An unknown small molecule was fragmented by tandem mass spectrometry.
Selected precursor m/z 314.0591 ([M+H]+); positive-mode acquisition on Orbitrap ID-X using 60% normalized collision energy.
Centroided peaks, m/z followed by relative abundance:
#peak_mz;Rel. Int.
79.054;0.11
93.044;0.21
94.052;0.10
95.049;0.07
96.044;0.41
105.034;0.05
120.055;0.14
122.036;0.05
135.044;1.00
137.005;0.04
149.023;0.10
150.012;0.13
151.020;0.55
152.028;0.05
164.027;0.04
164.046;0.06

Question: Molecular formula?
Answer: C15H11N3O3S
Question: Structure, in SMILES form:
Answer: O=C(CSc1nnc2ccccn12)c1ccc2c(c1)OCO2
